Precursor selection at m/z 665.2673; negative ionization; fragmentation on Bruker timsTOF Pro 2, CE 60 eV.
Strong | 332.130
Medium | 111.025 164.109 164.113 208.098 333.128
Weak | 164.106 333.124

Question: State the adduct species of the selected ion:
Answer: [2M-H]-
Question: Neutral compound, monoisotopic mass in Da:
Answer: 333.1376
Question: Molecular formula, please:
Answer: C18H20FNO4
Question: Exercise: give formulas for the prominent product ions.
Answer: 332.130 C18H19FNO4-; 208.098 C11H14NO3-; 111.025 C6H4FO-
Question: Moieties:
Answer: carboxylic acid; amide; benzene ring; aryl fluoride
Question: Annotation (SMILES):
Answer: O=C(O)C12CCC(C(=O)N3CCOc4cccc(F)c4C3)(CC1)C2
